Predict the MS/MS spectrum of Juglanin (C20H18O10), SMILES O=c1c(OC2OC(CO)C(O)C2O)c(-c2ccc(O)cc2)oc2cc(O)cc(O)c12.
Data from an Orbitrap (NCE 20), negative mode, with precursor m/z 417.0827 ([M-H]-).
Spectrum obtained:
285.0389 999
417.0805 513
284.0311 228
353.1005 69
341.1007 51
